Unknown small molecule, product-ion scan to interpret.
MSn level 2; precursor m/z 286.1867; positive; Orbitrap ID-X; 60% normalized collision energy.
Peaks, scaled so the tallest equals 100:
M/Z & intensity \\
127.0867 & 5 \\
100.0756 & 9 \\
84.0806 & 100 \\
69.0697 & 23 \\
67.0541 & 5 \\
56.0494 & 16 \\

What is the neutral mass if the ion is [M+H]+? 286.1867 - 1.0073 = 285.1794 Da.
5 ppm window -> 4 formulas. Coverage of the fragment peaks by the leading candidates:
C7H24ClN9O +0.7 ppm, 0%
C10H25F2N5S -1.6 ppm, 88%
C12H23N5O3 -2.3 ppm, 100%
C12H26ClF2N3 +3.8 ppm, 0%
m/z 100.0756 unexplained by C10H25F2N5S; explained by C12H23N5O3 as C5H10NO+.
Looks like C12H23N5O3 is the answer: fragments fit, -2.3 ppm, RDBE 4.
Interpretation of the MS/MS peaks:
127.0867 C6H11N2O+, loss of C6H13N3O2
100.0756 C5H10NO+, loss of C7H14N4O2
84.0806 C5H10N+, loss of C7H14N4O3
69.0697 C5H9+, loss of C7H15N5O3
67.0541 C5H7+, loss of C7H17N5O3
56.0494 C3H6N+, loss of C9H18N4O3
Fragment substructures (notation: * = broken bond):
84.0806 *CCCCC(*)N
It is DiZPK, C12H23N5O3; SMILES string CC1(CCCNC(=O)NCCCCC(N)C(=O)O)N=N1.
